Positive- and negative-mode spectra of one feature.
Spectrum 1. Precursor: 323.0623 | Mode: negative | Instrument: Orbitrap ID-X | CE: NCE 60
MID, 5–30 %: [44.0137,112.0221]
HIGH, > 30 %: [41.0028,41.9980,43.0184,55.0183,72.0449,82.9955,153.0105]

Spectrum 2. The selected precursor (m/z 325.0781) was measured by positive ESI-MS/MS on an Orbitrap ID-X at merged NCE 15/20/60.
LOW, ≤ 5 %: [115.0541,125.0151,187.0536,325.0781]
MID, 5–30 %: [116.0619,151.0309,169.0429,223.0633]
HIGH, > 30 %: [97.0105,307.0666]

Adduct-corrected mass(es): 324.0696 from 323.0623 as [M-H]-, 324.0708 from 325.0781 as [M+H]+.
- what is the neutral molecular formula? C15H17ClN2O2S
- Which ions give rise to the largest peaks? from the [M-H]- precursor, 72.0449 C3H6NO-; 55.0183 C3H3O-; 43.0184 C2H3O-; 41.9980 CNO-; 41.0028 C2HO-
- Best-matching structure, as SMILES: O=C(NCCC(O)c1cccc(Cl)c1)NCc1cccs1
